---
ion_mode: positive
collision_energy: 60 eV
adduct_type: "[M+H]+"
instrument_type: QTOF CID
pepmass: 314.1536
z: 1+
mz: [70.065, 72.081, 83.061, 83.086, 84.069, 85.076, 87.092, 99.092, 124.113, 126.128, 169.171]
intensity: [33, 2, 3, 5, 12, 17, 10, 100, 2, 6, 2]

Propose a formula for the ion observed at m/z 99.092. C5H11N2+
Q: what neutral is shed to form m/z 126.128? C6H8N2O3S
Proposed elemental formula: C14H23N3O3S
double_bond_equivalents: 5
Output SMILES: O=S(=O)(Cc1ccon1)N1CCN(CC2CCCC2)CC1
